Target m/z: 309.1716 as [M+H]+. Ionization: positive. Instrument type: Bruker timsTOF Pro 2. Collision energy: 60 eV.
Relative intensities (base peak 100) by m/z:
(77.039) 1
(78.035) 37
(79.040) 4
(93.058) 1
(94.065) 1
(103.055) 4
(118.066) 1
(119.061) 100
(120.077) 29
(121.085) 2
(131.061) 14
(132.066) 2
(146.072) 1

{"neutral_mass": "308.1637", "precursor_ion": "C18H21N4O+", "fragments": "131.061 C8H7N2+, 119.061 C7H7N2+, 103.055 C8H7+", "formula": "C18H20N4O", "rdbe": "11", "groups": "amide; secondary amine; benzene ring; pyridine; imidazole", "smiles": "CC(=O)Nc1cccc(C(C)NCc2cnc3ccccn23)c1"}
